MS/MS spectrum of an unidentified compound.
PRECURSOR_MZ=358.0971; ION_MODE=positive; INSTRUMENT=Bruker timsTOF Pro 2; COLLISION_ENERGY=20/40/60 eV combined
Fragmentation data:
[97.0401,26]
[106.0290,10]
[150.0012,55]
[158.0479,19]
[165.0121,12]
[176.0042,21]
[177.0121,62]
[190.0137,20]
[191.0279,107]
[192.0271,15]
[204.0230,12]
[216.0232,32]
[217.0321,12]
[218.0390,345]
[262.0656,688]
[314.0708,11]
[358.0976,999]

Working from [M+H]+: M = 358.0971 - 1.0073 = 357.0898 Da.
Formula: C16H15N5O3S, +0.7 ppm, RDBE 12 (one of 100 candidates at 10 ppm).
MS2 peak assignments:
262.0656 C12H12N3O2S+, loss of C4H4N2O
218.0390 C10H8N3OS+, loss of C6H8N2O2
216.0232 C10H6N3OS+, loss of C6H10N2O2
191.0279 C9H7N2OS+, loss of C7H9N3O2
177.0121 C8H5N2OS+, loss of C8H11N3O2
Fragment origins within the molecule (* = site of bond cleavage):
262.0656 *C(=O)Nc1ccc2nc(N3CCOCC3)sc2c1
177.0121 *C(=O)Nc1ccc2nc(*)sc2c1
Confirmed: O=C(Nc1ccc2nc(N3CCOCC3)sc2c1)c1ccc(=O)[nH]n1 (C16H15N5O3S).
